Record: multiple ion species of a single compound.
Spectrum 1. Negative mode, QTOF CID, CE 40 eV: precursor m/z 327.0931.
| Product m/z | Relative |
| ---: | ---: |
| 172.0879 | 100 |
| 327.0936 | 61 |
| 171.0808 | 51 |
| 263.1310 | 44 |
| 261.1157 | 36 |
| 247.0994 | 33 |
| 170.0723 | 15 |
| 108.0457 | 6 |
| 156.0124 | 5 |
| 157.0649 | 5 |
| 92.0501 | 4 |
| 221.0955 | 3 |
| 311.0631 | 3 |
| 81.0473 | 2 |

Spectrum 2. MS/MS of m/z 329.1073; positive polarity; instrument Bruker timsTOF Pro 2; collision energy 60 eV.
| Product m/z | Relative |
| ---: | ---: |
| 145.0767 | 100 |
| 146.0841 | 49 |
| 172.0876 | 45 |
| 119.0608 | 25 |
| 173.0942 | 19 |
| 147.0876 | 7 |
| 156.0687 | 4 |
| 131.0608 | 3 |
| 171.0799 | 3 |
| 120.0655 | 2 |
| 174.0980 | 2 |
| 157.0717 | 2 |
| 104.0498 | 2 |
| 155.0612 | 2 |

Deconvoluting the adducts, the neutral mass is 328.1004 from 327.0931 as [M-H]-, 328.1000 from 329.1073 as [M+H]+.
Question: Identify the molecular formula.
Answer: C16H16N4O2S
Question: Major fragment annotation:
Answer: from the [M+H]+ precursor, 172.0876 C10H10N3+, 156.0687 C10H8N2+, 145.0767 C9H9N2+
Question: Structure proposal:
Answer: Cc1ccc(S(=O)(=O)Nc2cccc(-c3nccn3C)c2)cn1
